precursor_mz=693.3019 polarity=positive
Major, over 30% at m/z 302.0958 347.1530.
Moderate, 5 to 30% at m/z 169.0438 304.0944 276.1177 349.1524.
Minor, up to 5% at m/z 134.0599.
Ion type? [2M+H]+. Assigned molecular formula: C17H22N4O2S. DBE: 9. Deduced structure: CCNC(=O)c1ccc(NCc2csc(CC(=O)NC)n2)c(C)c1. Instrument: Bruker timsTOF Pro 2. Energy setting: stepped 20/40/60 eV. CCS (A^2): 247.1.
